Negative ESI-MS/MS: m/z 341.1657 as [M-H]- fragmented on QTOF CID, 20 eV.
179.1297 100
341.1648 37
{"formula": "C15H26N4O3S", "smiles": "CCN1CCN(S(=O)(=O)CCC2CCCO2)CC1c1ncc[nH]1"}
